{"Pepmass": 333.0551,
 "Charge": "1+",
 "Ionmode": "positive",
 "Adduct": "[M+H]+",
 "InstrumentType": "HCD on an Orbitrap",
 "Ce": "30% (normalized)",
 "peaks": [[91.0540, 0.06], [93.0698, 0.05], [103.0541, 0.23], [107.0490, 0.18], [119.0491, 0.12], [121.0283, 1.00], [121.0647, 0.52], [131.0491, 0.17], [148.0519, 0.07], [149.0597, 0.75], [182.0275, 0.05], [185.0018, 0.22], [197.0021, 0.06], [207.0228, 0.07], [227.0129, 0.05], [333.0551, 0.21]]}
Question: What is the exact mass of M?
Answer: 332.0467
Question: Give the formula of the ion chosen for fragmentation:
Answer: C15H13N2O5S+
Question: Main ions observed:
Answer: 185.0018 C6H5N2O3S+; 149.0597 C9H9O2+; 121.0647 C8H9O+; 121.0283 C7H5O2+; 103.0541 C8H7+
Question: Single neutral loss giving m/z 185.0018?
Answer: C9H8O2
Question: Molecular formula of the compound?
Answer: C15H12N2O5S
Question: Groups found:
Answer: benzene ring, thiophene, pyrimidine
Question: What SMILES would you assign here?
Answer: O=c1c2sccc2n(CC2COc3ccccc3O2)c(=O)n1O
